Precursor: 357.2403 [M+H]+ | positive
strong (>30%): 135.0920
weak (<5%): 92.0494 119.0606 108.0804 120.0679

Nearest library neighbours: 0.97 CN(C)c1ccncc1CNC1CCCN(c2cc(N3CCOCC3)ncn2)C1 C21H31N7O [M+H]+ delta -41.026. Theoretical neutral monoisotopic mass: 356.2325. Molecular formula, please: C19H28N6O. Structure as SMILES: CCN1C(=O)CC(CNCc2cnccc2N(C)C)C1c1nccn1C. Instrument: Bruker timsTOF Pro 2. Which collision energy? 40 eV. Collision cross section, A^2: 185.5.
